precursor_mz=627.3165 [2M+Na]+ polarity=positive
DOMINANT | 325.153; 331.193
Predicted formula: C17H22N2O3
Contained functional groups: amide; imide; pyrrolidine
Structure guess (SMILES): O=C(CCN1C(=O)CCC1=O)N1CC2C3C=CC(CC3)C2C1
Identity: 1-(3-{4-azatricyclo[5.2.2.0,2,6]undec-8-en-4-yl}-3-oxopropyl)pyrrolidine-2,5-dione
Which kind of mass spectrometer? Bruker timsTOF Pro 2
Energy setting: 60 eV
CCS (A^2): 254.9
